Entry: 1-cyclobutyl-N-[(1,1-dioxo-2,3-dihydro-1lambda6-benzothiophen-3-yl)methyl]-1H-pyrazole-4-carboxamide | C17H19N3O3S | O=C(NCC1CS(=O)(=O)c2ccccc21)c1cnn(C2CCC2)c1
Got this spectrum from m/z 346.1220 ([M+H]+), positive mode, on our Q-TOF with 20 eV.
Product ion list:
95.0251[0.09] <C4H3N2O+>
149.0719[1.00] <C8H9N2O+>
198.0593[0.05] <C9H12NO2S+>
224.0382[0.02] <C10H10NO3S+>
292.0757[0.15] <C13H14N3O3S+>
346.1228[0.40] <C17H20N3O3S+>
Ion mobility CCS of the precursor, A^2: 249.8
